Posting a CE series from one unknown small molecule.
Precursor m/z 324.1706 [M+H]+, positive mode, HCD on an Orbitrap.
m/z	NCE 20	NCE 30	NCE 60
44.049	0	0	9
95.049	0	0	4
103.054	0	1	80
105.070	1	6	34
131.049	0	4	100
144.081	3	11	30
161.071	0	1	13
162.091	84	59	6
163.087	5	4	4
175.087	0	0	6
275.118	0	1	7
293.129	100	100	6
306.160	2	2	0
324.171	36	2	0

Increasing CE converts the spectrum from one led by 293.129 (C18H17N2O2+) to one led by 131.049 (C9H7O+).
Fragments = 293.129 C18H17N2O2+; 162.091 C10H12NO+; 161.071 C9H9N2O+; 144.081 C10H10N+; 131.049 C9H7O+; 105.070 C8H9+; 103.054 C8H7+
Formula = C19H21N3O2
Smiles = N1C(=O)CCc2cc(NC(=O)c3ccccc3CCNC)ccc21
